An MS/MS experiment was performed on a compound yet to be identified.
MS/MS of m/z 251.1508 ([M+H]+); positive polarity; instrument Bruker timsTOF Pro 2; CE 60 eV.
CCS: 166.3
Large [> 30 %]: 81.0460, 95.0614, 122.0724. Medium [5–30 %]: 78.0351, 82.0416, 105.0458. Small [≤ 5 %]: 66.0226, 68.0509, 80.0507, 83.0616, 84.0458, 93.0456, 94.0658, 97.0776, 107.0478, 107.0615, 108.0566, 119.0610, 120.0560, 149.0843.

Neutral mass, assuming [M+H]+: 251.1508 - 1.0073 = 250.1435 Da.
7 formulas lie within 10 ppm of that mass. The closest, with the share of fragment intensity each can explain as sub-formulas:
C12H18N4O2 +2.2 ppm, 100%
C9H19FN4O3 -2.4 ppm, 8%
C10H23N2O3P -4.4 ppm, 20%
C11H23ClN2O2 -5.1 ppm, 13%
The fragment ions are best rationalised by C12H18N4O2 (delta +2.2 ppm, RDBE 6).
MS2 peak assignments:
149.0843 C7H9N4+, loss of C5H10O2
122.0724 C6H8N3+, loss of C6H11NO2
105.0458 C6H5N2+, loss of C6H14N2O2
95.0614 C5H7N2+, loss of C7H12N2O2
94.0658 C6H8N+, loss of C6H11N3O2
80.0507 C5H6N+, loss of C7H13N3O2
78.0351 C5H4N+, loss of C7H15N3O2
Bond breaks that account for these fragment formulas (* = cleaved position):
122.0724 *c1cc(C)nc(NC)n1
95.0614 *c1cc(C)nc(*)n1
80.0507 *NCC1(*)CCC1
Confirmed: OC1(CNC(=O)c2cc(C)nc(NC)n2)CCC1 (C12H18N4O2).
